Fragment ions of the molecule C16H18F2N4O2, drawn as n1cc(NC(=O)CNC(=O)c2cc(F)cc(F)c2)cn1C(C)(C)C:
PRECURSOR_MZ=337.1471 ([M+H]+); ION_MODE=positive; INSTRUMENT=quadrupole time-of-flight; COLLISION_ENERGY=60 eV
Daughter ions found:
large (above 30% of base peak): 113.020 [C6H3F2+],141.015 [C7H3F2O+]
medium (5-30%): 84.056 [C3H6N3+]
small (below 5%): 96.055 [C4H6N3+]
CCS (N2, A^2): 187.1
